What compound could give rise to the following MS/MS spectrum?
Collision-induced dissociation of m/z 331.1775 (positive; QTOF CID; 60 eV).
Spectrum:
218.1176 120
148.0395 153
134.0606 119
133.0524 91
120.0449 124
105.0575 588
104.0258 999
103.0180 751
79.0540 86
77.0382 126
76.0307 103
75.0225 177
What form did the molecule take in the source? [M+H]+. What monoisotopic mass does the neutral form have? 330.1692. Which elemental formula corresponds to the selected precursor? C17H23N4O3+. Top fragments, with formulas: 105.0575 C7H7N+, 104.0258 C5H2N3+, 103.0180 C7H3O+. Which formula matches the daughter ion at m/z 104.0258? C5H2N3+. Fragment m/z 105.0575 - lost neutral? C10H16N3O3. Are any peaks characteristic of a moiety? 77.0382 = phenyl. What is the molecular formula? C17H22N4O3. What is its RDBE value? 9. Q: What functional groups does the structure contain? amide; benzene ring. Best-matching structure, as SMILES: o1cnc(CCNC(=O)c2ccc(C(=O)NCC(C)(C)C)cc2)n1.
